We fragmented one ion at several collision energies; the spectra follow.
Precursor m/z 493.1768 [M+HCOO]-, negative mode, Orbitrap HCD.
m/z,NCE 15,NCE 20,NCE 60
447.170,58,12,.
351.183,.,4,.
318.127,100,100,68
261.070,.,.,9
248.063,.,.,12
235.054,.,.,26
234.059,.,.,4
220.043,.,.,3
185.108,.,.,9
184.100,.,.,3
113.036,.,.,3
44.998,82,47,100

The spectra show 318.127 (C16H20N3O2S-) as the strongest signal at low energy, with 44.998 (CHO2-) taking its place at high energy.
1. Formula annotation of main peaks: 447.170 C21H27N4O5S-, 318.127 C16H20N3O2S-, 235.054 C11H11N2O2S-, 44.998 CHO2-
2. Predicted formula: C21H28N4O5S
3. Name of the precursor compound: METHYL N-({4-[4-METHYL-5-(4-METHYLPHENYL)-1,1-DIOXIDO-3-ISOTHIAZOLYL]-1,4-DIAZEPAN-1-YL}CARBONYL)ALANINATE
4. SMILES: COC(=O)C(C)NC(=O)N1CCCN(C2=NS(=O)(=O)C(c3ccc(C)cc3)=C2C)CC1
